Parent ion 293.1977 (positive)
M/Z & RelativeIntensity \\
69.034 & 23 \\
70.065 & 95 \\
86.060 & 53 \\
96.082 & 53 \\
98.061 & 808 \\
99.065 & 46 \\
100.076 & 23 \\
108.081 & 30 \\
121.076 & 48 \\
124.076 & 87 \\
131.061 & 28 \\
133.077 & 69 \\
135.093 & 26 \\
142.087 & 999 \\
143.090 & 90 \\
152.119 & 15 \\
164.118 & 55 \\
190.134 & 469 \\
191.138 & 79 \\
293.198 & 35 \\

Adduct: [M+H]+
Neutral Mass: 292.1899
Candidate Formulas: C15H24N4O2 (+1.7 ppm), C13H29N2O3P (-4.0 ppm), C14H29ClN2O2 (-4.6 ppm), C10H25ClN8 (+4.6 ppm); 10 CHNOPSFCl formulas within 10 ppm
Formula: C15H24N4O2
Rdbe: 6
Name: 1-{2-hydroxy-3-[3-(1H-pyrazol-5-yl)piperidin-1-yl]propyl}pyrrolidin-2-one
Smiles: [nH]1nccc1C1CCCN(CC(O)CN2CCCC2=O)C1
Instrument: Bruker timsTOF Pro 2
Collision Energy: 40 eV
Ccs: 166.8
